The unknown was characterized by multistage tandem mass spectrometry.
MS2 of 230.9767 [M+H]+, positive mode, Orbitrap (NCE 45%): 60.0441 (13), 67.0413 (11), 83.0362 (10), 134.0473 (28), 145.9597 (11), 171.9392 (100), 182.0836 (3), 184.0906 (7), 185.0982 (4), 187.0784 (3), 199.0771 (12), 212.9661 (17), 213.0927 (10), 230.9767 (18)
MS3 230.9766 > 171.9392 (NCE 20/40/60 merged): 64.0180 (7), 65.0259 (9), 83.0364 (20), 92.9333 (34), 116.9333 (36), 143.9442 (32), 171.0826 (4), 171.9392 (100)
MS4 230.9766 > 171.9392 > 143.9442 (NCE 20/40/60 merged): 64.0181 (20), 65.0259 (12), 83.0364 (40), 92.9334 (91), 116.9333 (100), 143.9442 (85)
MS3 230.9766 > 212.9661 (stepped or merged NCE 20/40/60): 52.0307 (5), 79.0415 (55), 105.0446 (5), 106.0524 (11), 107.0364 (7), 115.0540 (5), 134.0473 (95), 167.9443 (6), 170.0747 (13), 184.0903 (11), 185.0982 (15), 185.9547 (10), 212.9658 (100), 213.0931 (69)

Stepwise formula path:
C7H8BrN2O2+ -(C2H5NO)-> C5H3BrNO+ -(CO)-> C4H3BrN+
C7H8BrN2O2+ -(H2O)-> C7H6BrN2O+
Formula	C7H7BrN2O2
Smiles	OC1CNC(=O)c2cc(Br)cn21
Name	Mukanadin C
